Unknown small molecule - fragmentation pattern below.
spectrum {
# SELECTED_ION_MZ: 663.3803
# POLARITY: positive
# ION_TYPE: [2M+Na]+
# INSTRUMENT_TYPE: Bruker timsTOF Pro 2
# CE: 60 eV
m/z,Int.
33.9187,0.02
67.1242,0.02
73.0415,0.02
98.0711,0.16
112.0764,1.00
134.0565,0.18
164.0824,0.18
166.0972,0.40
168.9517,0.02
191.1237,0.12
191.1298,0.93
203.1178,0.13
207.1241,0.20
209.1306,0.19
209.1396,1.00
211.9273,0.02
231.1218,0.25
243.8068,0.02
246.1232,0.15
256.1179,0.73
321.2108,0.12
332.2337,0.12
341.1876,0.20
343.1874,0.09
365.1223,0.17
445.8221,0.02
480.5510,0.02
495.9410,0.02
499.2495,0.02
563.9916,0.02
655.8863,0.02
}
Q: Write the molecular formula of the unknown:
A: C15H24N6O2
Q: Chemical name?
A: 3-[(4-methyl-4H-1,2,4-triazol-3-yl)methyl]-1-{[5-(propan-2-yl)-1,2,4-oxadiazol-3-yl]methyl}piperidin-3-ol
Q: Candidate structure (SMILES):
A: CC(C)c1nc(CN2CCCC(O)(Cc3nncn3C)C2)no1
